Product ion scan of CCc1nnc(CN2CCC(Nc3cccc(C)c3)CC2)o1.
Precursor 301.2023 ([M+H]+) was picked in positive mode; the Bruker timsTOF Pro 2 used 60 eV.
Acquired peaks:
145.089|100 C10H11N+
144.082|97 C10H10N+
130.066|74 C9H8N+
132.081|53 C9H10N+
160.113|50 C11H14N+
91.055|44 C7H7+
131.073|43 C9H9N+
117.058|23 C8H7N+
108.081|22 C7H10N+
120.081|17 C8H10N+
96.081|17 C6H10N+
158.097|13 C11H12N+
